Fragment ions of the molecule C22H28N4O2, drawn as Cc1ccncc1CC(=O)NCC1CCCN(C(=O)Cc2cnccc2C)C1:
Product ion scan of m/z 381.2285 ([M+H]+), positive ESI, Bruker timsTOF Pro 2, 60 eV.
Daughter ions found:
# mass,Abundance,annotation
106.065,100,C7H8N+
134.061,92,C8H8NO+
98.097,28,C6H12N+
115.125,14,C6H15N2+
79.055,10,C6H7+
107.075,8,C7H9N+
77.040,8,C6H5+
CCS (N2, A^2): 186.9
